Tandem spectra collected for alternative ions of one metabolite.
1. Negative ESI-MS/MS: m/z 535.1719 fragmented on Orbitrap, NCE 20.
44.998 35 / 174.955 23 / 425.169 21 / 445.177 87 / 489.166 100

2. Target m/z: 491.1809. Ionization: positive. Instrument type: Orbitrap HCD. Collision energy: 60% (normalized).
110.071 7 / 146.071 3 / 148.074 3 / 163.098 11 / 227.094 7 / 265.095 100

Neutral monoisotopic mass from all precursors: 490.1737 from 535.1719 as [M+HCOO]-; 490.1736 from 491.1809 as [M+H]+.
FORMULA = C23H22F4N6O2
FRAGMENTS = from the [M+HCOO]- precursor, 489.166 C23H21F4N6O2-; 445.177 C22H21F4N6-; 44.998 CHO2-
SMILES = Cc1cc(C(C)Nc2nccc(N3C(=O)OCC3C(C)F)n2)ncc1-c1ccnc(C(F)(F)F)c1
